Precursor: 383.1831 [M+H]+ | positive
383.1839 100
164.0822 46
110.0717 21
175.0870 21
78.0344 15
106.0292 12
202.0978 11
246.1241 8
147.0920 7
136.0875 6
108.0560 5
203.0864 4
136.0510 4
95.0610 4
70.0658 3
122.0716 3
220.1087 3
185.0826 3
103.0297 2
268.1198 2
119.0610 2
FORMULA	C19H22N6O3
PRECURSOR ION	C19H23N6O3+
FRAGMENTS	175.0870 C10H11N2O+, 164.0822 C8H10N3O+, 110.0717 C5H8N3+, 106.0292 C6H4NO+, 78.0344 C5H4N+
SMILES	Cn1cc(N2CCC(NC(=O)c3cccc(C(=O)N4CCCC4)n3)C2=O)cn1
NAME	N-[1-(1-methyl-1H-pyrazol-4-yl)-2-oxopyrrolidin-3-yl]-6-(pyrrolidine-1-carbonyl)pyridine-2-carboxamide
INSTRUMENT	Bruker timsTOF Pro 2
COLLISION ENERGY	20/40/60 eV combined
CCS	199.6
